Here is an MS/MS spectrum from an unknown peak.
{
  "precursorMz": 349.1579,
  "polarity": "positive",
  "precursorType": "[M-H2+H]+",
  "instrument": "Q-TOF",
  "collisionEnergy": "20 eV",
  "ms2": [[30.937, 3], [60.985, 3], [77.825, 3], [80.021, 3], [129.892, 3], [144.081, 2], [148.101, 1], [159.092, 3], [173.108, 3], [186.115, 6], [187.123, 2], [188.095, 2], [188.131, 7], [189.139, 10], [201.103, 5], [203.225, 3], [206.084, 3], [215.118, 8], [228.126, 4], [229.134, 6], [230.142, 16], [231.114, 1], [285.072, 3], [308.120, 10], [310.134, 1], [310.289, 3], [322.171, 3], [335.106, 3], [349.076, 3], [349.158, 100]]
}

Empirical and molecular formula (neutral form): C18H26N2O3S. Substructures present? amide; sulfone; aniline nitrogen; benzene ring. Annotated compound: 1-(4-cyclopropyl-5-methyl-1,2,3,4-tetrahydroquinoxalin-1-yl)-2-(2-methylpropanesulfonyl)ethan-1-one. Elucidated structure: Cc1cccc2c1N(C1CC1)CCN2C(=O)CS(=O)(=O)CC(C)C.
